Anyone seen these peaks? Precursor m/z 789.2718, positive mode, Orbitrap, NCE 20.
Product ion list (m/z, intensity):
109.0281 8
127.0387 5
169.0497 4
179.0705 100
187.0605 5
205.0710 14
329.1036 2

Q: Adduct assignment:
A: [M+NH4]+
Q: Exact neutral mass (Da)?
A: 771.2374
Q: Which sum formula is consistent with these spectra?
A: C37H41NO17
Q: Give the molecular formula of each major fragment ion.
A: 205.0710 C8H13O6+, 187.0605 C8H11O5+, 179.0705 C10H11O3+, 169.0497 C8H9O4+, 127.0387 C6H7O3+, 109.0281 C6H5O2+
Q: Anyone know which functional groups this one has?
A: carboxylic acid; ester; amide; phenol; alcohol; methoxy; glycoside
Q: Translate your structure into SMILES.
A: COc1cc(C)c(C(=O)Oc2cc(C)c(C(=O)Oc3cc(C)c(C(=O)NC(C)C(=O)O)c(O)c3)c(OC3OC(CO)C(O)C(O)C3OC(C)=O)c2)c(OC)c1
Q: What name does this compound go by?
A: Amidepsine H
